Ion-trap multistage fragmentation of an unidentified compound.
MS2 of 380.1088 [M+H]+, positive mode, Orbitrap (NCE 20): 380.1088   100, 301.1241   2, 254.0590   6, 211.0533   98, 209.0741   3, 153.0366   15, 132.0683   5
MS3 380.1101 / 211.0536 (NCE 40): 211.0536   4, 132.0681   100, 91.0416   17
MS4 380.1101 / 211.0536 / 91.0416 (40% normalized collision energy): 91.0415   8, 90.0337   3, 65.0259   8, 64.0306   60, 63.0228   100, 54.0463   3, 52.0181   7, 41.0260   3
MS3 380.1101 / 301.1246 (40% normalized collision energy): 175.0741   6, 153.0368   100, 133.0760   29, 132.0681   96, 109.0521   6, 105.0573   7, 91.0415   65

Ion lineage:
C17H22N3O3S2+, minus C8H11NOS gives C9H11N2O2S+, minus C3H6NO2S gives C6H5N+
C17H22N3O3S2+, minus CH3O2S gives C16H19N3OS+
1. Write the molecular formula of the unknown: C17H21N3O3S2
2. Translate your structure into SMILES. CCCc1cc(C(=O)NN=C(C)c2ccc(NS(C)(=O)=O)cc2)cs1
3. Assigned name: N-(4-{N-[(5-propyl-3-thienyl)carbonyl]ethanehydrazonoyl}phenyl)methanesulfonamide
